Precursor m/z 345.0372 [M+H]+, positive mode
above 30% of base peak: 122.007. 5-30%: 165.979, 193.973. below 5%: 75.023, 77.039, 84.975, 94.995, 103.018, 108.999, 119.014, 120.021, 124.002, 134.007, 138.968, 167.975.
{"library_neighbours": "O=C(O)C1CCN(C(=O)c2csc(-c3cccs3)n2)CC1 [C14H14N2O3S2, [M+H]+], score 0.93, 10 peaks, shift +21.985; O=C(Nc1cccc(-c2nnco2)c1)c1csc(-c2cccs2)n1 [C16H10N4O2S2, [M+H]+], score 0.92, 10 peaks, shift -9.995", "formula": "C16H12N2O3S2", "fragments": "193.973 C8H4NOS2+, 165.979 C7H4NS2+", "smiles": "COC(=O)c1cccc(NC(=O)c2csc(-c3cccs3)n2)c1", "instrument": "Bruker timsTOF Pro 2", "collision_energy": "60 eV", "ccs": "182.2"}
